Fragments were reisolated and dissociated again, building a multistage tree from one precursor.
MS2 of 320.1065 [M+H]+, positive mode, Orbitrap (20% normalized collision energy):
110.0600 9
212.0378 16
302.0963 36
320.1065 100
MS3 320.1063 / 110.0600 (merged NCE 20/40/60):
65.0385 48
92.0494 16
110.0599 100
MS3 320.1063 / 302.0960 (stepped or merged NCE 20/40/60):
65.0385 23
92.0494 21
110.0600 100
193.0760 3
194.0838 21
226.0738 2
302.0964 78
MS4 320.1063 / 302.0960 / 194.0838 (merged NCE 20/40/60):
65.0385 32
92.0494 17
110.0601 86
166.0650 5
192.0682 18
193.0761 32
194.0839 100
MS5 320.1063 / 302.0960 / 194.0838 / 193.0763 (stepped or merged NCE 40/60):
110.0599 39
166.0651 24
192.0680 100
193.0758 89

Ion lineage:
C15H18N3O3S+, minus H2O gives C15H16N3O2S+, minus C2H6NO2S gives C13H10N2+, minus H gives C13H9N2+
Best-fit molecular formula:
C15H17N3O3S
Which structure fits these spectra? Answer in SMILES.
CN(C)S(=O)(=O)c1ccc(C(=O)NCc2ccccn2)cc1
